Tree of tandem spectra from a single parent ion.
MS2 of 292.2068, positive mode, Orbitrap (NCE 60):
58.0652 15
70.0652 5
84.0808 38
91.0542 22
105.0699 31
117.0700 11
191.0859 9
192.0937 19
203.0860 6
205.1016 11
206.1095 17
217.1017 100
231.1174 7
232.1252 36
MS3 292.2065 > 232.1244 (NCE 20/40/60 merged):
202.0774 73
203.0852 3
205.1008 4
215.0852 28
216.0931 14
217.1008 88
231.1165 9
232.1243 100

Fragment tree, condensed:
C21H26N+ -(C3H10N)-> C18H16+
- Adduct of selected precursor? [M+H]+
- what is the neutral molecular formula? C21H25N
- Molecular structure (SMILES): CN(C)CCC=C1c2ccccc2C(C)(C)c2ccccc21
- Identify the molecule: Melitracen
